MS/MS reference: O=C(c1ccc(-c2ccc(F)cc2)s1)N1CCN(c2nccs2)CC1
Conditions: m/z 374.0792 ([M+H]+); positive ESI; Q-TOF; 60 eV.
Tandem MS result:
mz	Height	label
133.045	1.000
177.018	0.077	C10H6FS+
205.013	0.397	C11H6FOS+
